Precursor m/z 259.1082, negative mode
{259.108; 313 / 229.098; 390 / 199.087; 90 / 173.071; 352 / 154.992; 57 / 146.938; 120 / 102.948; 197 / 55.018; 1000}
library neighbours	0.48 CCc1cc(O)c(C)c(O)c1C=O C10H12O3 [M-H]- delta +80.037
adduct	[M-H]-
formula	C14H16N2O3
fragments	229.098 C13H13N2O2-; 199.087 C12H11N2O-; 173.071 C10H9N2O-; 55.018 C3H3O-
neutral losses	CH2O (formaldehyde) to 229.098
smiles	CN1Cc2c(NC(=O)C3(C)COC3)cccc2C1=O
instrument	Orbitrap ID-X
collision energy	30% (normalized)
